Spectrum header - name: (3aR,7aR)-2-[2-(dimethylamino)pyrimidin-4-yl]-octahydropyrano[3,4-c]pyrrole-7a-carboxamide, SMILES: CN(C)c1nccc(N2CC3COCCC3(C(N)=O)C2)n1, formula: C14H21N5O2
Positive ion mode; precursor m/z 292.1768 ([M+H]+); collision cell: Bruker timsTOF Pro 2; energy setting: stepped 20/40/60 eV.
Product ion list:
95.061: 0.04 <C5H7N2+>; 109.064: 0.03 <C7H9O+>; 122.072: 0.12 <C6H8N3+>; 123.070: 0.04; 138.091: 0.04 <C8H12NO+>; 139.098: 0.03 <C6H11N4+>; 151.098: 0.08 <C7H11N4+>; 159.081: 0.02; 177.114: 0.05 <C9H13N4+>; 189.114: 0.05 <C10H13N4+>; 201.114: 0.02 <C11H13N4+>; 203.130: 0.04 <C11H15N4+>; 215.129: 0.03 <C12H15N4+>; 217.145: 0.08 <C12H17N4+>; 247.156: 0.37 <C13H19N4O+>; 292.177: 1.00 <C14H22N5O2+>.
